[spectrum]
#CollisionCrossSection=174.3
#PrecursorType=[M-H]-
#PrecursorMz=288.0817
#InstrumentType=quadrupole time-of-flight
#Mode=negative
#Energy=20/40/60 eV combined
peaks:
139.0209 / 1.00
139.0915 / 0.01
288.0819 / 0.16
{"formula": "C14H15N3O2S", "fragments": "139.0209 C7H7OS-", "rdbe": "9", "smiles": "C1(c2nnc(SCc3ccc(C(=O)OC)cc3)[nH]2)CC1"}
